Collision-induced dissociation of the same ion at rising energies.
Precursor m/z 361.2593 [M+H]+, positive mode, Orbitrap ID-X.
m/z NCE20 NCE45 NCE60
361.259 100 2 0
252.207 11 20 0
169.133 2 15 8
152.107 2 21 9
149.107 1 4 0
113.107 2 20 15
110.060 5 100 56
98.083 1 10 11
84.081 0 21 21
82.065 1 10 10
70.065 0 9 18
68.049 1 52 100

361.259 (C20H33N4O2+) dominates at low energy and 68.049 (C4H6N+) at high energy.
1. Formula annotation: C20H32N4O2
2. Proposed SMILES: Cc1noc(C)c1CN1CCC(OCC#CCN2CCN(C)CC2)CC1
